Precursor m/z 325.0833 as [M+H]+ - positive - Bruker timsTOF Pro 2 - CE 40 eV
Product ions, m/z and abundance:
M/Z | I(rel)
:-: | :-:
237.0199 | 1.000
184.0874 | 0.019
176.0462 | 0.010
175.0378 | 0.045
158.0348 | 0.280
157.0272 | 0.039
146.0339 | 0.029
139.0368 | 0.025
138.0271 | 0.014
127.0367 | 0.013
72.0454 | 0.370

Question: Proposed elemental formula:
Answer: C12H15F3N2O3S
Question: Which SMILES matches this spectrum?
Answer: CN(C)C(=O)NCc1cc(C(F)(F)F)cc(S(C)(=O)=O)c1
